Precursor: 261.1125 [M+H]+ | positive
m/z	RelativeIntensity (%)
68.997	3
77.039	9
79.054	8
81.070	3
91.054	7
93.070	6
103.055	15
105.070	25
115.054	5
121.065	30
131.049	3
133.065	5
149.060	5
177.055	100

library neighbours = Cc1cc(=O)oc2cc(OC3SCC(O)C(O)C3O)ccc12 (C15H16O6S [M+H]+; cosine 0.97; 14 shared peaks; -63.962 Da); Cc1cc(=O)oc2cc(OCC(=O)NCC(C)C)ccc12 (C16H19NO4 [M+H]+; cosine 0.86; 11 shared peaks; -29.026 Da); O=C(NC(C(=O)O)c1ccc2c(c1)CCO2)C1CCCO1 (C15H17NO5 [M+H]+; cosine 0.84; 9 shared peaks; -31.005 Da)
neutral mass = 260.1049
formula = C15H16O4
diagnostic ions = 77.039 = phenyl
smiles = Cc1cc(=O)oc2cc(OCC3CCCO3)ccc12
name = 4-methyl-7-[(oxolan-2-yl)methoxy]-2H-chromen-2-one
instrument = Bruker timsTOF Pro 2
collision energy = 40 eV
ccs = 159.4
